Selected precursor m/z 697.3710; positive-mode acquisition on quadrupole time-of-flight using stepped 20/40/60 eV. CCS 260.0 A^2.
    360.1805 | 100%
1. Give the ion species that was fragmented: [2M+Na]+
2. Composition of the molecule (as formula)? C19H23N5O
3. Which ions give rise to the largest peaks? 360.1805 C19H23N5NaO+
